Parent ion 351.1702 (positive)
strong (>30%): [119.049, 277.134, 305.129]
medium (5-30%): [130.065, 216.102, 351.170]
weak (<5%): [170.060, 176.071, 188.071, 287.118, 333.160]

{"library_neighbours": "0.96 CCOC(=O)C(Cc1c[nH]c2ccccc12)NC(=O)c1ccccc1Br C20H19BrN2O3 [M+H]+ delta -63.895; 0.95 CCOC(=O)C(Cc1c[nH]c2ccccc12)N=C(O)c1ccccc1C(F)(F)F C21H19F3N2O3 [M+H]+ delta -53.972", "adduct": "[M+H]+", "neutral_mass": "350.1630", "formula": "C21H22N2O3", "fragments": "333.160 C21H21N2O2+; 305.129 C19H17N2O2+; 277.134 C18H17N2O+; 216.102 C13H14NO2+; 188.071 C11H10NO2+; 130.065 C9H8N+; 119.049 C8H7O+", "rdbe": "12", "class": "Benzenoids > Benzene and substituted derivatives > Benzoic acids and derivatives", "smiles": "CCOC(=O)C(Cc1c[nH]c2ccccc12)NC(=O)c1ccc(C)cc1", "instrument": "Orbitrap ID-X", "collision_energy": "15% (normalized)"}
